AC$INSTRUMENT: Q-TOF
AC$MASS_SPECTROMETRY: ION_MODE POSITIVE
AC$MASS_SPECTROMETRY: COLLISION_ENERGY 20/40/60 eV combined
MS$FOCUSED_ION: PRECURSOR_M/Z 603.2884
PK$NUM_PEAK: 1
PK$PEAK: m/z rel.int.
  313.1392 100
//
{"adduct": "[2M+Na]+", "formula": "C13H18N6O2", "fragments": "313.1392 C13H18N6NaO2+"}
